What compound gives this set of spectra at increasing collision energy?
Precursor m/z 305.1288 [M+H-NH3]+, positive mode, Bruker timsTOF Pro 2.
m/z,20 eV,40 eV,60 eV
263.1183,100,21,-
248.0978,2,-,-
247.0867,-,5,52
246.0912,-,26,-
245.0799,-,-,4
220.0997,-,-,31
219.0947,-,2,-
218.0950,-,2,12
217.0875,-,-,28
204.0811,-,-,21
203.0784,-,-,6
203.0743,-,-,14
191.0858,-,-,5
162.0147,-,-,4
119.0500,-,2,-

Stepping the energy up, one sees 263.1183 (C17H15N2O+) lose its lead to 247.0867 (C16H11N2O+).
Q: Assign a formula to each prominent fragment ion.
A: 263.1183 C17H15N2O+, 247.0867 C16H11N2O+, 246.0912 C17H12NO+, 220.0997 C15H12N2+
Q: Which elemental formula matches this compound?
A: C19H19N3O2
Q: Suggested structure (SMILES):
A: c1cccc2cc(C(=O)NC(C)c3cccc(NC(C)=O)c3)[nH]c12
